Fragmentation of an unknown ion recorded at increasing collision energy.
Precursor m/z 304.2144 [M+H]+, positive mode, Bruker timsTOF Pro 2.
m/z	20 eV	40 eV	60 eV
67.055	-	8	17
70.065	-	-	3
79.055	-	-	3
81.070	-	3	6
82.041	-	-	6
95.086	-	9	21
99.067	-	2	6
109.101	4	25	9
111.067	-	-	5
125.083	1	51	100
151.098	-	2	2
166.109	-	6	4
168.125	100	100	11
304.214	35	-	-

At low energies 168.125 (C7H14N5+) dominates the spectrum; 125.083 (C5H9N4+) does so at high energies.
FRAGMENTS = 168.125 C7H14N5+; 125.083 C5H9N4+; 109.101 C8H13+; 95.086 C7H11+; 67.055 C5H7+
FORMULA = C16H25N5O
SMILES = Cc1n[nH]c(N2CCN(C(=O)CC3CC4CCC3C4)CC2)n1
